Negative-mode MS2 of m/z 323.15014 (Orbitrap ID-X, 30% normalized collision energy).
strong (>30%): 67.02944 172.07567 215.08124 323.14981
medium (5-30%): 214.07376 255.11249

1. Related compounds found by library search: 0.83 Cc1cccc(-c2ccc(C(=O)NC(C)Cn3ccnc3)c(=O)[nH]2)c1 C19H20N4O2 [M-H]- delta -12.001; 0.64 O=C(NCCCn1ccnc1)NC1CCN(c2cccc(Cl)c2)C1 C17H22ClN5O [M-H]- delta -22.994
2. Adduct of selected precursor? [M-H]-
3. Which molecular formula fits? C18H20N4O2
4. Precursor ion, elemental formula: C18H19N4O2-
5. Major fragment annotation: 215.08124 C12H11N2O2-; 172.07567 C11H10NO-; 67.02944 C3H3N2-
6. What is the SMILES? c1cc(-c2cc(CC(=O)NCCCn3ccnc3)no2)ccc1C
